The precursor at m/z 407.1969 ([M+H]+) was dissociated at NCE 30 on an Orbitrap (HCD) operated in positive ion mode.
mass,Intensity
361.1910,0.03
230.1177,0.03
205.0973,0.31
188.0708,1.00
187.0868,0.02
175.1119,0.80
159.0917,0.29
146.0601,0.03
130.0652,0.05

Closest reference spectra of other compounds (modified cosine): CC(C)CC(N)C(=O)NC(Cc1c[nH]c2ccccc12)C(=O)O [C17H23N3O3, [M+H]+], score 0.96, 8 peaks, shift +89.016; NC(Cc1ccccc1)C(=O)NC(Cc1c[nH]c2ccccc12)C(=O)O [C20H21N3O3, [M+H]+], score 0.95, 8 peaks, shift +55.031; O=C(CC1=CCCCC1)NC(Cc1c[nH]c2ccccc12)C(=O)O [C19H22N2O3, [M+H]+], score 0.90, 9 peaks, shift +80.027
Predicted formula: C24H26N2O4
What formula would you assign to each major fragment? 205.0973 C11H13N2O2+; 188.0708 C11H10NO2+; 175.1119 C12H15O+
Telltale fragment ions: 159.0917 = tryptophan immonium, 130.0652 = indolylmethyl (quinolinium)
Chemical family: Carboxylic acids and derivatives
Resolved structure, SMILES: c1ccc2c(CC(NC(=O)Cc3ccc4c(c3)CCC(C)(C)O4)C(=O)O)c[nH]c2c1
